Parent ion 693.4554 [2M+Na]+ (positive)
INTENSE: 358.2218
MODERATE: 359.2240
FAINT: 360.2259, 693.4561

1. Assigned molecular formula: C17H29N5O2
2. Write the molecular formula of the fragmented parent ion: C34H58N10NaO4+
3. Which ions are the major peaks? 358.2218 C17H29N5NaO2+
4. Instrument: Bruker timsTOF Pro 2
5. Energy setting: 20 eV
6. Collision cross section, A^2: 265.7
